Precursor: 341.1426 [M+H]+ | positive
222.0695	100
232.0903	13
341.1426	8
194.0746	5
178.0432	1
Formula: C18H20N4OS
Fragments: 222.0695 C10H12N3OS+, 194.0746 C9H12N3S+
Smiles: O=C(CSc1cc(N2CCCC2)ncn1)N1CCc2ccccc21
Instrument: Orbitrap ID-X
Collision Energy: NCE 30%
